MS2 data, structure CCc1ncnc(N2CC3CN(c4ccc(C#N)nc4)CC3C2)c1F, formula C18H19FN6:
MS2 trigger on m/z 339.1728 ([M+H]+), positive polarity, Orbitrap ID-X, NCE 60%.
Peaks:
44.0494 4 C2H6N+
112.0430 3 C5H5FN2+
127.0664 100 C6H8FN2+
132.0556 4 C7H6N3+
146.0712 14 C8H8N3+
148.0868 3 C8H10N3+
154.0774 17 C7H9FN3+
168.0932 8 C8H11FN3+
170.0713 5 C10H8N3+
171.0790 4
184.0870 4 C11H10N3+
194.1089 3 C10H13FN3+
198.1025 4 C12H12N3+
206.1089 3 C11H13FN3+
213.1137 6 C12H13N4+
339.1728 6 C18H20FN6+
